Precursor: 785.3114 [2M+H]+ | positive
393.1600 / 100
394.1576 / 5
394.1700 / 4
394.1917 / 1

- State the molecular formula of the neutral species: C18H24N4O4S
- Instrument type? Bruker timsTOF Pro 2
- Energy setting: 20 eV
- Collision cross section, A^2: 271.1
